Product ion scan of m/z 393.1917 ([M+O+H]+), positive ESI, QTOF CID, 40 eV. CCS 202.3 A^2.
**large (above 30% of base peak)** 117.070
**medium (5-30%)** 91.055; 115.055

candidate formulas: C12H22F2N10O2 (0.0 ppm), C22H24N4O2 (-1.1 ppm), C11H26F2N6O6 (+3.5 ppm), C16H26F2N4O4 (-7.2 ppm), C25H28OS (+9.1 ppm); 66 CHNOPSFCl formulas within 10 ppm
formula: C22H24N4O2
precursor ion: C22H25N4O3+
fragments: 117.070 C9H9+, 115.055 C9H7+, 91.055 C7H7+
smiles: c1(-c2noc(C3(OC)CCN(CC=Cc4ccccc4)CC3)n2)ccccn1
